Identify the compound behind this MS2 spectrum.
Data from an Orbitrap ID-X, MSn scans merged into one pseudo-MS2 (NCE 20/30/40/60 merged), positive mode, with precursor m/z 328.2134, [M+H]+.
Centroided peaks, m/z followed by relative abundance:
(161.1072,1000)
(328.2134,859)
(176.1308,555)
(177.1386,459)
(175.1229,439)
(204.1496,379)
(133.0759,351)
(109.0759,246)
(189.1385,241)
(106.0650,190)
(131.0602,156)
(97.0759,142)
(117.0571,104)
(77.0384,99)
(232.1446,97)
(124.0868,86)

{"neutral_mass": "327.2059", "precursor_ion": "C18H26N5O+", "fragments": "204.1496 C12H18N3+; 177.1386 C11H17N2+; 176.1308 C11H16N2+; 175.1229 C11H15N2+; 161.1072 C10H13N2+", "diagnostic_ions": "77.0384 = phenyl", "formula": "C18H25N5O", "rdbe": "9", "groups": "amide, aniline nitrogen, benzene ring, pyrazole", "smiles": "CCN(CC)c1ccc(C=NNC(=O)Cn2nc(C)cc2C)cc1"}
